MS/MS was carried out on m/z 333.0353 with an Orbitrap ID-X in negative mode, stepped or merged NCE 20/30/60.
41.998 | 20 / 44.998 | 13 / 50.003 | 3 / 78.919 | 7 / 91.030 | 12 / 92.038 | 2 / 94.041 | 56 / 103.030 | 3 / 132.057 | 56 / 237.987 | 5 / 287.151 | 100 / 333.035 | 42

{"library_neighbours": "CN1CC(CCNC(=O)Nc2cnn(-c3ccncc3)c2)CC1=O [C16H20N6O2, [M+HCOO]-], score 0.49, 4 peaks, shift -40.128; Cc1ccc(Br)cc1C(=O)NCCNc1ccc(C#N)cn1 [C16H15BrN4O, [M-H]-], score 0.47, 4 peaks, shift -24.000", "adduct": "[M-H]-", "formula": "C14H15BrN4O", "smiles": "CC(NC(=O)C1(c2cccc(Br)c2)CC1)c1ncn[nH]1"}
